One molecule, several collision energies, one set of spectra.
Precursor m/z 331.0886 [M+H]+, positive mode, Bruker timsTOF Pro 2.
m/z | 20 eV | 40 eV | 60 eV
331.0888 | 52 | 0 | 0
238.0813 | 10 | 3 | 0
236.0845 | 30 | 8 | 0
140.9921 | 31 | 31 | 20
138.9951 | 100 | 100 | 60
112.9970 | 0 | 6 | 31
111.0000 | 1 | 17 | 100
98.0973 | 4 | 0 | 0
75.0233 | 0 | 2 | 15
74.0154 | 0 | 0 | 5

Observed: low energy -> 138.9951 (C7H4ClO+) base peak; high energy -> 111.0000 (C6H4Cl+) base peak.
1. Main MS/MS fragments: 236.0845 C13H15ClNO+; 138.9951 C7H4ClO+; 111.0000 C6H4Cl+; 75.0233 C6H3+
2. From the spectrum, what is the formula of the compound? C14H19ClN2O3S
3. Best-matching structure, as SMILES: CS(=O)(=O)NCC1CCCCN1C(=O)c1ccccc1Cl
